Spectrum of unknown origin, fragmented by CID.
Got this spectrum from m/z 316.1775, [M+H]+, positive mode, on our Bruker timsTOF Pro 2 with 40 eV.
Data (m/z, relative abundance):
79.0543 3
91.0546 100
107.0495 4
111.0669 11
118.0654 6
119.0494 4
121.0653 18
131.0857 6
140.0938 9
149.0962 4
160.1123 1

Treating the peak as [M+H]+ leaves a neutral of 316.1775 - 1.0073 = 315.1702 Da.
Mass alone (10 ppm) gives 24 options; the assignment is C16H21N5O2, error +2.2 ppm, RDBE 9.
Assigned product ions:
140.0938 C5H10N5+, loss of C11H12O2
131.0857 C10H11+, loss of C6H11N5O2
118.0654 C8H8N+, loss of C8H14N4O2
111.0669 C4H7N4+, loss of C12H15NO2
91.0546 C7H7+, loss of C9H15N5O2; benzyl/tropylium
Suggested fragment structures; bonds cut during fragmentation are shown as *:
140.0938 *NCc1nnnn1C1CC1
131.0857 *C(c1ccccc1)C(*)(C)C
118.0654 *CNC(*)c1ccccc1
111.0669 *c1nnnn1C1CC1
The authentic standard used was 3-{[(1-cyclopropyl-1H-1,2,3,4-tetrazol-5-yl)methyl]amino}-2,2-dimethyl-3-phenylpropanoic acid, C16H21N5O2, SMILES CC(C)(C(=O)O)C(NCc1nnnn1C1CC1)c1ccccc1.
Mirror-image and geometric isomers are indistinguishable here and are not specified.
